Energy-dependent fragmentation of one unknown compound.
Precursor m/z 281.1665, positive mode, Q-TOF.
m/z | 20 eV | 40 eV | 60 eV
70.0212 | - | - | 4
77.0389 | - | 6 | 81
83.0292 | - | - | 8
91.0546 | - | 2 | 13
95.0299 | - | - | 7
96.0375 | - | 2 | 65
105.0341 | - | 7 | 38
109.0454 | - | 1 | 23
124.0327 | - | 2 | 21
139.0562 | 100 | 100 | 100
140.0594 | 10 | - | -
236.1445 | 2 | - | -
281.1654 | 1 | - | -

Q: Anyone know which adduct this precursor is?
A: [M+H]+
Q: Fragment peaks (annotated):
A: 139.0562 C8H8FO+, 124.0327 C7H5FO+, 109.0454 C7H6F+, 105.0341 C7H5O+, 96.0375 C6H5F+, 91.0546 C7H7+, 77.0389 C6H5+
Q: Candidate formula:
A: C15H21FN2O2
Q: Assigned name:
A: 1-{[(3-fluoro-4-methoxyphenyl)methyl]amino}cyclohexane-1-carboxamide
Q: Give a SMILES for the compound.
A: C(N)(=O)C1(NCc2ccc(OC)c(F)c2)CCCCC1
